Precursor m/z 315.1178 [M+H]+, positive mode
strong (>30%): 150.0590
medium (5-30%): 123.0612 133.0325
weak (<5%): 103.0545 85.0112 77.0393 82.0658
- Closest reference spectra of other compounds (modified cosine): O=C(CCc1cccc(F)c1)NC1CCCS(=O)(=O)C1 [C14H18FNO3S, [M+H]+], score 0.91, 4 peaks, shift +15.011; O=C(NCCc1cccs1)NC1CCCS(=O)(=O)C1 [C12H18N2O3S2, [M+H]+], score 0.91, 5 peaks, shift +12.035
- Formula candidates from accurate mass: C16H23ClO2S (-0.7 ppm), C14H19FN2O3S (+1.5 ppm), C17H18N2O2S (+5.2 ppm), C14H19F5S (-7.1 ppm); 50 CHNOPSFCl formulas within 10 ppm
- What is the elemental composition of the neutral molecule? C14H19FN2O3S
- Determine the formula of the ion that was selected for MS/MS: C14H20FN2O3S+
- What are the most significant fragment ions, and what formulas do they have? 150.0590 C5H12NO2S+; 133.0325 C5H9O2S+; 123.0612 C8H8F+; 103.0545 C8H7+
- Identify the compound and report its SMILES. C1CCS(=O)(=O)C1CNC(=O)NCc1ccc(C)c(F)c1
- Instrument: Bruker timsTOF Pro 2
- Which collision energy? 20/40/60 eV combined
- Collision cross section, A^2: 167.2
